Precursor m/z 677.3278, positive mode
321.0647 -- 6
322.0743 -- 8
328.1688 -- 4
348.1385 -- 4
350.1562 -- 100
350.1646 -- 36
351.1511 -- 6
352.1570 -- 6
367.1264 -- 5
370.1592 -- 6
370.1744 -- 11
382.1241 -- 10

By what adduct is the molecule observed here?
[2M+Na]+
Empirical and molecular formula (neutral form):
C17H21N5O2
What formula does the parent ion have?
C34H42N10NaO4+
Instrument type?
Bruker timsTOF Pro 2
Which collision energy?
20 eV
CCS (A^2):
255.0
